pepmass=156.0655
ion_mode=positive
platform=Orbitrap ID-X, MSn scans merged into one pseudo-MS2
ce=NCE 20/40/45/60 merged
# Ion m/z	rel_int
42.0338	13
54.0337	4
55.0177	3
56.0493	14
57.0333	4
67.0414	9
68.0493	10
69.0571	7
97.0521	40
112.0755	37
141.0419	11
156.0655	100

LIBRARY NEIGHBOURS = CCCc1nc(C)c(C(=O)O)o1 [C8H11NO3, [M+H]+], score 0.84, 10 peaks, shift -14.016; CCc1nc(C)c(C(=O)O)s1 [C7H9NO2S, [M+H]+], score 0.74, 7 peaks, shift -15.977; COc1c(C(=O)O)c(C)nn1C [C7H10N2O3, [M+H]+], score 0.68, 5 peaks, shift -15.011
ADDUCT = [M+H]+
NEUTRAL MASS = 155.0582
FORMULA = C7H9NO3
NEUTRAL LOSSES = CH3 (a methyl radical) to 141.0419; CO2 (carbon dioxide) to 112.0755
GROUPS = carboxylic acid
SMILES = CCc1nc(C)c(C(=O)O)o1
